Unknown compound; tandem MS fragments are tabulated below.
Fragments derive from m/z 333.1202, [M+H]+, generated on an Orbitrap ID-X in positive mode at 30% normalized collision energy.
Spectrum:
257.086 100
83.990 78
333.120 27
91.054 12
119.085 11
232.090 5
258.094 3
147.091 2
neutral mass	332.1129
precursor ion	C16H21N4S2+
fragments	257.086 C13H13N4S+; 119.085 C9H11+; 91.054 C7H7+
diagnostic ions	91.054 = benzyl/tropylium
formula	C16H20N4S2
rdbe	9
groups	thioether; benzene ring
smiles	CCCSCc1nnc2sc(C(CC)c3ccccc3)nn12
